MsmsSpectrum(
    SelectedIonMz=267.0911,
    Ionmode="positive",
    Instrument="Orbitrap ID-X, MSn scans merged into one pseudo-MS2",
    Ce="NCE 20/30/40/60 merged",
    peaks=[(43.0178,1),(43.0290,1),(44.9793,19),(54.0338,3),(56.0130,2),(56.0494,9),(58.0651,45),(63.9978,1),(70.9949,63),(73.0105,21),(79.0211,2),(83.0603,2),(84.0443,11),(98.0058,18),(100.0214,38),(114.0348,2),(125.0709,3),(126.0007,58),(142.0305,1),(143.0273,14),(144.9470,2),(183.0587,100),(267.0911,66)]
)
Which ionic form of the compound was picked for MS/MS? [M+H]+
Which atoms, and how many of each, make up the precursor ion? C11H15N4O2S+
Interpret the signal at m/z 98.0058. C4H4NS+
What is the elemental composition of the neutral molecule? C11H14N4O2S
Structure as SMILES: Cc1nc(C(C)(C)NC(=O)c2scnc2C)no1
